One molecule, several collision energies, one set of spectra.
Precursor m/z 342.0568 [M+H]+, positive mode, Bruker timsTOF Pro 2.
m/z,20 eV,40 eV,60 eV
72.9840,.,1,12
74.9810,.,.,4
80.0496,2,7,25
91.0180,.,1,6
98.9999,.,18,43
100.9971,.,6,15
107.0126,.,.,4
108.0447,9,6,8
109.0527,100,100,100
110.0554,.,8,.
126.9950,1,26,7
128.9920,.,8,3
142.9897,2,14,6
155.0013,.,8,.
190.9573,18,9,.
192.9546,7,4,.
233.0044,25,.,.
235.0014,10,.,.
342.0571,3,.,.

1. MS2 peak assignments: 233.0044 C9H10ClO3S+; 190.9573 C6H4ClO3S+; 126.9950 C6H4ClO+; 109.0527 C6H7NO+; 98.9999 C5H4Cl+; 80.0496 C5H6N+
2. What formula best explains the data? C15H16ClNO4S
3. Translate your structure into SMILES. O(CCC)c1cc(S(=O)(=O)Nc2ccccc2O)ccc1Cl
